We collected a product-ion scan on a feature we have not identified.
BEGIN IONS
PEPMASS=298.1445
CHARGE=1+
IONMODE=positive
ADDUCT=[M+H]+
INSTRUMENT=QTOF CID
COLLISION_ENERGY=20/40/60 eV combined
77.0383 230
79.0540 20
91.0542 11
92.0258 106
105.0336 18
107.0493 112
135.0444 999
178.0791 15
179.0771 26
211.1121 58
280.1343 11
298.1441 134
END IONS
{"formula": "C18H19NO3", "smiles": "COc1ccc(C(=O)N2CCOC(c3ccccc3)C2)cc1"}
